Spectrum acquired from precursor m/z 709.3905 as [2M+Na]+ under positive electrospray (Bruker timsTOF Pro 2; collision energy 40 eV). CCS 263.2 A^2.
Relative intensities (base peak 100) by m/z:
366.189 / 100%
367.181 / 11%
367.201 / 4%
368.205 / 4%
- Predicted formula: C18H25N5O2
